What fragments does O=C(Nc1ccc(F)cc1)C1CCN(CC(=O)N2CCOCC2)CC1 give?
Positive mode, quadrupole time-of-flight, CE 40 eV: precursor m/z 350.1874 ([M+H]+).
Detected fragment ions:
- 96.0812/22 <C6H10N+>
- 112.0761/3 <C6H10NO+>
- 124.0559/2 <C7H7FN+>
- 124.0760/15 <C7H10NO+>
- 192.0825/19 <C11H11FNO+>
- 206.0977/6 <C12H13FNO+>
- 235.1246/100 <C13H16FN2O+>
- 239.1398/8 <C12H19N2O3+>
